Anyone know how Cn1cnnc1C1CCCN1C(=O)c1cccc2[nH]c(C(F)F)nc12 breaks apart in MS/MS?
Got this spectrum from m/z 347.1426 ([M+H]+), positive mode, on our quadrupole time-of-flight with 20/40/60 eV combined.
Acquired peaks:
strong (>30%): 195.038 347.145
medium (5-30%): 84.056 167.042 175.031 264.095 278.086
weak (<5%): 117.045 153.114 155.024 213.047 327.137
Ion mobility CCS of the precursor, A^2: 182.7
